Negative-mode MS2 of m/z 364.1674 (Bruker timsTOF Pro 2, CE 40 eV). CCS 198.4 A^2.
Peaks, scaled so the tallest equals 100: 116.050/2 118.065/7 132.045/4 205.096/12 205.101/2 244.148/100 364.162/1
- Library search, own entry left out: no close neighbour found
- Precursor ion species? [M-H]-
- MONOISOTOPIC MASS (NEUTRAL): 365.1739
- Formulas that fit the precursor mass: C21H23N3O3 (+2.0 ppm), C11H21F2N9O3 (+3.1 ppm), C16H32ClN3S2 (+5.6 ppm), C21H26ClF2N (+6.8 ppm); 56 CHNOPSFCl formulas within 10 ppm
- MolecularFormula: C21H23N3O3
- Can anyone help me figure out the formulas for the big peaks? 244.148 C14H18N3O-; 132.045 C8H6NO-; 118.065 C8H8N-
- Equivalents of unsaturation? 12
- State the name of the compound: 3-[4-(4-hydroxybenzoyl)piperazin-1-yl]-2,3,4,5-tetrahydro-1H-1-benzazepin-2-one
- Elucidated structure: O=C1Nc2ccccc2CCC1N1CCN(C(=O)c2ccc(O)cc2)CC1
